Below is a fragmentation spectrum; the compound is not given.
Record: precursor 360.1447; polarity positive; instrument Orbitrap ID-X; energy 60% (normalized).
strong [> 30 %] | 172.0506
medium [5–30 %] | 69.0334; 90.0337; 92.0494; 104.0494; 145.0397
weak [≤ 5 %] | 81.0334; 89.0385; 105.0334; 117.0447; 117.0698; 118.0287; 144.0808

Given [M+H]+, one obtains M = 360.1447 - 1.0073 = 359.1374 Da.
Within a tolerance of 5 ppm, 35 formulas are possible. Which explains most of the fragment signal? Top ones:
C15H18ClN9 +0.2 ppm, 95%
C15H17F4N5O +1.4 ppm, 100%
C20H17N5O2 -2.2 ppm, 100%
C11H19FN9O2P -2.5 ppm, 100%
C14H23Cl2N7 -4.9 ppm, 95%
Parsimony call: C20H17N5O2 (-2.2 ppm, RDBE 15) beats C15H17F4N5O, which covers the fragments equally but needs more heteroatom kinds.
Diagnostic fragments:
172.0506 C9H6N3O+, loss of C11H12N2O
104.0494 C7H6N+, loss of C13H12N4O2
92.0494 C6H6N+, loss of C14H12N4O2
90.0337 C6H4N+, loss of C14H14N4O2
89.0385 C7H5+, loss of C13H13N5O2
Substructures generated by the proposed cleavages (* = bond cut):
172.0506 *C(=O)c1ccccc1-n1cncn1
The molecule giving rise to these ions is O=C(NCCc1coc(-c2ccccc2)n1)c1ccccc1-n1cncn1 (C20H17N5O2).
